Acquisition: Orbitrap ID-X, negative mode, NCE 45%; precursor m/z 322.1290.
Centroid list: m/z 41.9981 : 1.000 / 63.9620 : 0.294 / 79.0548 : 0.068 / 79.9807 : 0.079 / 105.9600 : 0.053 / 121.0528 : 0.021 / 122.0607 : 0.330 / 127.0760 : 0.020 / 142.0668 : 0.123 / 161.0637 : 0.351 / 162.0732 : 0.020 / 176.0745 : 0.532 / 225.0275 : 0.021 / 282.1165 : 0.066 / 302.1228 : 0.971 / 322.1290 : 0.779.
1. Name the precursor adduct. [M-H]-
2. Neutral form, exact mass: 323.1367
3. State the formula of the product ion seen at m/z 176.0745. C7H14NO2S-
4. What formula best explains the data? C14H23F2NO3S
5. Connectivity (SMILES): S(=O)(=O)(CC1CCCCC1)NC(=O)C1CCCC1C(F)F
